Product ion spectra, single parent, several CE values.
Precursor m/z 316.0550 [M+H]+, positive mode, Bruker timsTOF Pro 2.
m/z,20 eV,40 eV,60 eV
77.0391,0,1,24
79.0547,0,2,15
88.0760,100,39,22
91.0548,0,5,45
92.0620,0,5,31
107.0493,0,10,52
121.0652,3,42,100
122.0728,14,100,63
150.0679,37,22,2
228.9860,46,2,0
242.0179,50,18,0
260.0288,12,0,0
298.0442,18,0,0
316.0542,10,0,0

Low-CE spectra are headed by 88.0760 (C4H10NO+); high-CE spectra are headed by 121.0652 (C8H9O+).
FORMULA	C13H18BrNO3
SMILES	CCC(=O)N(C)C(CO)c1cc(OC)ccc1Br
NAME	N-[1-(2-bromo-5-methoxyphenyl)-2-hydroxyethyl]-N-methylpropanamide
